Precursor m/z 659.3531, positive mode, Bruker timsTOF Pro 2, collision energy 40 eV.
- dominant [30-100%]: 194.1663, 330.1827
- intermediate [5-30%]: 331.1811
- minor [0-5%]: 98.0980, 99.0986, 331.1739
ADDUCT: [2M+H]+
NEUTRAL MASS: 329.1739
FORMULA: C18H23N3O3
FRAGMENTS: 330.1827 C18H24N3O3+; 194.1663 C11H20N3+
GROUPS: amide, phenol, benzene ring, piperidine, pyrazole
SMILES: Cc1cc(C)n(CC2CCN(C(=O)c3c(O)cccc3O)CC2)n1
